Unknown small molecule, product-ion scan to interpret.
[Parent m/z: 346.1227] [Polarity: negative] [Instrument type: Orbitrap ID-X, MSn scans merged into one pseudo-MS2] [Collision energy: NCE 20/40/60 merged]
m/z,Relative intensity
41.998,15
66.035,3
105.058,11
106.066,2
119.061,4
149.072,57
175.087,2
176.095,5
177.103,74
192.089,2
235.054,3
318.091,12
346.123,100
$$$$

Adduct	[M-H]-
Fragments	177.103 C10H13N2O-, 149.072 C8H9N2O-, 41.998 CNO-
Formula	C17H21N3O3S
Smiles	O=S(=O)(Nc1cccc(C)c1)c1cc2n(c1)CCCN(CC)C2=O
Name	2-ETHYL-N-(3-METHYLPHENYL)-1-OXO-1H,2H,3H,4H,5H-PYRROLO[1,2-A][1,4]DIAZEPINE-8-SULFONAMIDE
